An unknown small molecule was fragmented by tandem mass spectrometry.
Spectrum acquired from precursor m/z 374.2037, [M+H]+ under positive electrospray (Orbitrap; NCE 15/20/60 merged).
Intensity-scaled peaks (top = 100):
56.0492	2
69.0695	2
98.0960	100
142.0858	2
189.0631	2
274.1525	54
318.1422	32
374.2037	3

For [M+H]+ the neutral molecule weighs 374.2037 - 1.0073 = 373.1964.
Accurate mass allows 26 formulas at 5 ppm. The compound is C18H26F3N3O2 (-3.5 ppm, 6 rings plus double bonds).
Main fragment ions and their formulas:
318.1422 C14H19F3N3O2+, loss of butene (C4H8)
274.1525 C13H19F3N3+, loss of C5H8O2 (Boc group as isobutene + CO2)
98.0960 C6H12N+, loss of C12H15F3N2O2
These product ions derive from CN(CC1CCN(C(=O)OC(C)(C)C)CC1)c1cc(C(F)(F)F)ccn1, molecular formula C18H26F3N3O2.
